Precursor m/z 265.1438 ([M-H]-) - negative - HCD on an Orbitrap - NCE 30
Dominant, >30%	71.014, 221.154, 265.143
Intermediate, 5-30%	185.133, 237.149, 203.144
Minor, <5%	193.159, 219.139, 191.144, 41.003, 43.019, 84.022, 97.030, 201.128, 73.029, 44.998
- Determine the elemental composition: C15H22O4
- Proposed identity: 1,9b-dihydroxy-6,6,9a-trimethyl-1,5,5a,7,8,9-hexahydrobenzo[e][2]benzofuran-3-one
- SMILES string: CC1(C)CCCC2(C)C1CC=C1C(=O)OC(O)C12O
